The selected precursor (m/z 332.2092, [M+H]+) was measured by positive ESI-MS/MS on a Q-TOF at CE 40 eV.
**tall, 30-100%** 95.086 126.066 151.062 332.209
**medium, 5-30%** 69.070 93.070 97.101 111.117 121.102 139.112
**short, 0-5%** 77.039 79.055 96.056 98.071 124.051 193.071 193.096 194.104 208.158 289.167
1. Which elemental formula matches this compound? C17H25N5O2
2. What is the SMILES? n12ccn(C)c(=O)c1nnc2CN(C)C(=O)CC1CCCCC1C
3. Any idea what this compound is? N-methyl-N-({7-methyl-8-oxo-7H,8H-[1,2,4]triazolo[4,3-a]pyrazin-3-yl}methyl)-2-(2-methylcyclohexyl)acetamide
